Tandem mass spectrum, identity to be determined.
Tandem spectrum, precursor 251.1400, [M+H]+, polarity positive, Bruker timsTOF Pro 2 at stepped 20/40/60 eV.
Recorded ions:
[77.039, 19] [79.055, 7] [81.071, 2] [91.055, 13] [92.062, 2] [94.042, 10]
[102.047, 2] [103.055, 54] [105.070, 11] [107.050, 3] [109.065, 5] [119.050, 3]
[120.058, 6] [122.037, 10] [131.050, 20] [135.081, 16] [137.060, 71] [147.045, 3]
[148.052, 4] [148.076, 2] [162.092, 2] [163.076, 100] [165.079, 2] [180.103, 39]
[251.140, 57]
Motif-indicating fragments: 91.055 = benzyl/tropylium; 77.039 = phenyl
So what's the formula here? C13H18N2O3
Number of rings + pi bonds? 6
Groups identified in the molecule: methoxy, urea, benzene ring
SMILES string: C(C)NC(=O)NC1COc2c(cccc2OC)C1
What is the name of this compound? 3-ethyl-1-(8-methoxy-3,4-dihydro-2H-1-benzopyran-3-yl)urea
